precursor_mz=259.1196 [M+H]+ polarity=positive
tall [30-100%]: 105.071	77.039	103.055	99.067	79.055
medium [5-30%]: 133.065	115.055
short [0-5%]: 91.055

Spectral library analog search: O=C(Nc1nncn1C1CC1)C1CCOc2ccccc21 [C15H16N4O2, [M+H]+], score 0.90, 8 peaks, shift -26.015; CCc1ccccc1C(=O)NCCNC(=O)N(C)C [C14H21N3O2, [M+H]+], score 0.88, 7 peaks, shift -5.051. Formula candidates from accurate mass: C13H14N4O2 (+2.5 ppm), C11H19N2O3P (-3.9 ppm), C12H19ClN2O2 (-4.6 ppm), C9H20ClFN2O3 (-9.0 ppm); 16 CHNOPSFCl formulas within 10 ppm. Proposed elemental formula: C13H14N4O2. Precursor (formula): C13H15N4O2+. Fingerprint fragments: 91.055 = benzyl/tropylium; 77.039 = phenyl. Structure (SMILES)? Cn1ncnc1NC(=O)C1CCOc2ccccc21. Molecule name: N-(1-methyl-1H-1,2,4-triazol-5-yl)-3,4-dihydro-2H-1-benzopyran-4-carboxamide. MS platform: Bruker timsTOF Pro 2. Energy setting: 60 eV. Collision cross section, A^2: 154.0.
